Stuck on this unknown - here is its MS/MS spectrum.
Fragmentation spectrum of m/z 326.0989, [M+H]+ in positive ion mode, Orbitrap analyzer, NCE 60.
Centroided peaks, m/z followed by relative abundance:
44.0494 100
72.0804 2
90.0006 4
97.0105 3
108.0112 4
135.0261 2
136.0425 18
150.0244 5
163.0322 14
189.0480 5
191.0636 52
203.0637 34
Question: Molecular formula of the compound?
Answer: C14H19N3O2S2
Question: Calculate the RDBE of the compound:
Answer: 7
Question: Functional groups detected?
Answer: sulfonamide, thiophene, pyrazole
Question: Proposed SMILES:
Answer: CCS(=O)(=O)NCCn1nc(-c2ccsc2)cc1C1CC1
